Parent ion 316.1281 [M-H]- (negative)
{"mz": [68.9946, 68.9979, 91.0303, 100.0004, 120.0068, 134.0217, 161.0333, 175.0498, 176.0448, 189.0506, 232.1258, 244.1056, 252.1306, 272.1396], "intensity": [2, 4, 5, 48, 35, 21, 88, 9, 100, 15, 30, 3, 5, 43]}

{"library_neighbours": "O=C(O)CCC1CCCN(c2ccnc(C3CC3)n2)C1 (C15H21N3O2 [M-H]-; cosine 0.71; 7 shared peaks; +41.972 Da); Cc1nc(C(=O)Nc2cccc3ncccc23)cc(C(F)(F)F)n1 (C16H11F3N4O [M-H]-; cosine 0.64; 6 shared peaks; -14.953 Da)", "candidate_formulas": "C14H18F3N3O2 (+0.8 ppm), C11H20ClN7O2 (-4.2 ppm), C16H19N3O4 (-6.9 ppm), C12H17F6N3 (+8.5 ppm), C12H26ClFNO3P (+9.7 ppm); 39 CHNOPSFCl formulas within 10 ppm", "formula": "C14H18F3N3O2", "fragments": "272.1396 C13H17F3N3-; 252.1306 C13H16F2N3-; 232.1258 C13H15FN3-; 176.0448 C6H5F3N3-; 175.0498 C7H6F3N2-; 161.0333 C6H4F3N2-; 91.0303 C5H3N2-", "neutral_losses": "CO2 (carbon dioxide) to 272.1396", "smiles": "Cc1nc(N2CCCC(CCC(=O)O)C2)cc(C(F)(F)F)n1", "instrument": "Bruker timsTOF Pro 2", "collision_energy": "40 eV", "ccs": "176.0"}
